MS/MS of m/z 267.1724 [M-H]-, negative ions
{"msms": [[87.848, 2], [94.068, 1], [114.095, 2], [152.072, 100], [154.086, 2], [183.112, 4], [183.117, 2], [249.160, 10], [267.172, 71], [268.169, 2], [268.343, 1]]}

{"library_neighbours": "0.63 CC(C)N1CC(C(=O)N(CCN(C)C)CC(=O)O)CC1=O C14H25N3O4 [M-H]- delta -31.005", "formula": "C14H24N2O3", "fragments": "249.160 C14H21N2O2-; 183.112 C9H15N2O2-; 152.072 C8H10NO2-", "smiles": "CC1CCN(C(=O)CCC2(C)CCC(=O)N2)CC1O", "name": "5-[3-(3-hydroxy-4-methylpiperidin-1-yl)-3-oxopropyl]-5-methylpyrrolidin-2-one", "instrument": "Bruker timsTOF Pro 2", "collision_energy": "20 eV", "ccs": "161.2"}
